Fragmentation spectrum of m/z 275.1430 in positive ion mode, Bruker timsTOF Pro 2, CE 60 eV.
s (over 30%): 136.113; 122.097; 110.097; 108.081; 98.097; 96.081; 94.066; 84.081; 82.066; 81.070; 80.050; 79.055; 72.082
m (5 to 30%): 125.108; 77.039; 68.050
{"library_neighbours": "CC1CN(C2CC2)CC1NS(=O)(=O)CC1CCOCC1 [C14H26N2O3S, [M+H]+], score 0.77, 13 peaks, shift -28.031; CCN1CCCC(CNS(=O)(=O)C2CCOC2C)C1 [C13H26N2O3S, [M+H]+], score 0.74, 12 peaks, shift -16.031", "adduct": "[M+H]+", "formula": "C12H22N2O3S", "fragments": "136.113 C9H14N+, 122.097 C8H12N+, 108.081 C7H10N+, 96.081 C6H10N+, 84.081 C5H10N+, 82.066 C5H8N+, 81.070 C6H9+, 72.082 C4H10N+", "smiles": "O=S(C)(=O)CC(=O)N1C2CCC1CN(CC)CC2"}
